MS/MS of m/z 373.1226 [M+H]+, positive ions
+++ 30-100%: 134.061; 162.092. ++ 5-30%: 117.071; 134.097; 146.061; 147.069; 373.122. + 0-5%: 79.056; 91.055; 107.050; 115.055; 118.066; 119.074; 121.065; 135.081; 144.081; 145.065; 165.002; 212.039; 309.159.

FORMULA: C19H20N2O4S
FRAGMENTS: 162.092 C10H12NO+; 147.069 C9H9NO+; 134.061 C8H8NO+
DIAGNOSTIC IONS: 91.055 = benzyl/tropylium
SMILES: Cc1ccc2c(c1)OC(C)CN2S(=O)(=O)c1ccc2c(c1)C(=O)NCC2
INSTRUMENT: Bruker timsTOF Pro 2
COLLISION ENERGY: stepped 20/40/60 eV
CCS: 256.9
